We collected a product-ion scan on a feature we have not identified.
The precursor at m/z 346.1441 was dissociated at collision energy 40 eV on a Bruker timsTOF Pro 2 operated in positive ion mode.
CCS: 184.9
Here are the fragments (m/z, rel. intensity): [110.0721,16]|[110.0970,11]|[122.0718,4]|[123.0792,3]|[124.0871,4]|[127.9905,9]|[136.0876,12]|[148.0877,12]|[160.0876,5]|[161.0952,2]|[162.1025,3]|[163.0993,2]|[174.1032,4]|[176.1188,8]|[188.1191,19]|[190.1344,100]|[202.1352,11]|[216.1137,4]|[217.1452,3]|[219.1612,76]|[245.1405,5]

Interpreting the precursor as [M+H]+ gives M = 346.1441 - 1.0073, i.e. 345.1368 Da.
formula_candidates=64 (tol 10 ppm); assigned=C17H20ClN5O; error=+3.4 ppm; rdbe=10
Interpreting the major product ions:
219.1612 C12H19N4+, loss of C5H2ClNO
190.1344 C11H16N3+, loss of C6H5ClN2O
188.1191 C11H14N3+, loss of C6H7ClN2O
148.0877 C8H10N3+, loss of C9H11ClN2O
136.0876 C7H10N3+, loss of C10H11ClN2O
110.0970 C7H12N+, loss of C10H9ClN4O
110.0721 C5H8N3+, loss of C12H13ClN2O
Give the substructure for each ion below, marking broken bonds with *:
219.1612 *N1CC(c2nc(C3CC3)n[nH]2)C(C2CC2)C1
136.0876 *CC(*)c1nc(C2CC2)n[nH]1
110.0970 *C1CN(*)CC1C1CC1
110.0721 *c1nc(C2CC2)n[nH]1
Pretty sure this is O=C(c1cc(Cl)c[nH]1)N1CC(c2nc(C3CC3)n[nH]2)C(C2CC2)C1 - formula checks out as C17H20ClN5O.
